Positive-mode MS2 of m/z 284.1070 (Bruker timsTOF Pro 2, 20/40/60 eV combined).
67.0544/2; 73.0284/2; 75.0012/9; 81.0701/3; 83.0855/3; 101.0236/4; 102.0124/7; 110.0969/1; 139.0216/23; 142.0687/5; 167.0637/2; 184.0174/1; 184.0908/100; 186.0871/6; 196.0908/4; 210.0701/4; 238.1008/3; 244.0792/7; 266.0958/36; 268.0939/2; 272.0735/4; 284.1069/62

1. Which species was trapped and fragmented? [M+H]+
2. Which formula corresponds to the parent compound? C12H17N3O3S
3. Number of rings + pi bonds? 6
4. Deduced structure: O=C(O)CCC(=O)Nc1nnc(C2CCCCC2)s1
